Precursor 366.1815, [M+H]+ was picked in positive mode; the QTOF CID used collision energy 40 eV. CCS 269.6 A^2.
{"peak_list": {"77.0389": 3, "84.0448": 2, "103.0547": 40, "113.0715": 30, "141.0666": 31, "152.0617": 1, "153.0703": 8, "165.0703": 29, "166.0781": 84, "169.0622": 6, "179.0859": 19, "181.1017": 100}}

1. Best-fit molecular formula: C21H23N3O3
2. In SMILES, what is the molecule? CC1(C)NC(=O)N(CC(=O)NC(Cc2ccccc2)c2ccccc2)C1=O
